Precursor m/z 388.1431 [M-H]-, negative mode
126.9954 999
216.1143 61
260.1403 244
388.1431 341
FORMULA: C20H24ClN3O3
PRECURSOR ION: C20H23ClN3O3-
SMILES: CC1Cc2c(C(=O)N3CCC(Oc4ccc(Cl)cc4)CC3)n[nH]c2C(C)O1
INSTRUMENT: Bruker timsTOF Pro 2
COLLISION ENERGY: 20/40/60 eV combined
CCS: 216.2
